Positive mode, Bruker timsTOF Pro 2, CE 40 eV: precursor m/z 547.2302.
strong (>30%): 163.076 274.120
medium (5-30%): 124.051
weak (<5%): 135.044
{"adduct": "[2M+H]+", "neutral_mass": "273.1113", "formula": "C14H15N3O3", "precursor_ion": "C28H31N6O6+", "rdbe": "9", "smiles": "Oc1cc(NCc2ccc3c(c2)OCCCO3)ncn1"}
